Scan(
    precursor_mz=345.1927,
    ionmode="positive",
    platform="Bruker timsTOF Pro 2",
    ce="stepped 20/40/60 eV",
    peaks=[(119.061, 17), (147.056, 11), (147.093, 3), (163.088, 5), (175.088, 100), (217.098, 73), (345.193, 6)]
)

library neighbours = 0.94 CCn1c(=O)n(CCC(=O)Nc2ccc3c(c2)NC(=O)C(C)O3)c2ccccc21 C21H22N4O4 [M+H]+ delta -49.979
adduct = [M+H]+
formula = C18H24N4O3
fragments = 217.098 C12H13N2O2+; 175.088 C10H11N2O+; 163.088 C9H11N2O+; 147.056 C8H7N2O+; 119.061 C7H7N2+
smiles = CCn1c(=O)n(CCC(=O)N2CCNC(=O)C2(C)C)c2ccccc21
